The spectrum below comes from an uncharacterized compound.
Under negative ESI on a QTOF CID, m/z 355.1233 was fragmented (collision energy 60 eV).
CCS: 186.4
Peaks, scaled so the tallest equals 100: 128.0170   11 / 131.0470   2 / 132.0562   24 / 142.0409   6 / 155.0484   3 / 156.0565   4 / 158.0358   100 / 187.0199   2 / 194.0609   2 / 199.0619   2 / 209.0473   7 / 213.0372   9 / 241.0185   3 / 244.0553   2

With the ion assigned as [M-H]-, the free molecule has mass 355.1233 + 1.0073 = 356.1306.
With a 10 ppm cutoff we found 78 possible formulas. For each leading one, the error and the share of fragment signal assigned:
C18H20N4O2S -0.3 ppm, 100%
C13H21ClN8S +2.1 ppm, 98%
C15H18F2N4O4 +2.7 ppm, 95%
C13H15F3N8O -4.3 ppm, 94%
C16H25N2O3PS -5.0 ppm, 96%
Consensus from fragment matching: C18H20N4O2S (-0.3 ppm error, RDBE 11).
Interpretation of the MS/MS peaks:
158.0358 C8H4N3O-, loss of C10H15NOS
156.0565 C9H6N3-, loss of C9H13NO2S
142.0409 C8H4N3-, loss of C10H15NO2S
132.0562 C7H6N3-, loss of C11H13NO2S
128.0170 C5H6NOS-, loss of C13H13N3O
Answer: C18H20N4O2S, c12ccccc1nc(NC(=O)c1csc(COC)n1)n2C1CCCC1
